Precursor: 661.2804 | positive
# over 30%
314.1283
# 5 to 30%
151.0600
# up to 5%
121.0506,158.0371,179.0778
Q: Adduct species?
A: [2M+Na]+
Q: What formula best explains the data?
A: C15H18FN5O2
Q: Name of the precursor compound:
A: 2-[5-(4-fluoro-3-methylphenyl)-2H-1,2,3,4-tetrazol-2-yl]-1-(2-methylmorpholin-4-yl)ethan-1-one
Q: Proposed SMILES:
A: Cc1cc(-c2nnn(CC(=O)N3CCOC(C)C3)n2)ccc1F
Q: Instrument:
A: Bruker timsTOF Pro 2
Q: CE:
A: 60 eV
Q: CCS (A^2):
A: 248.9
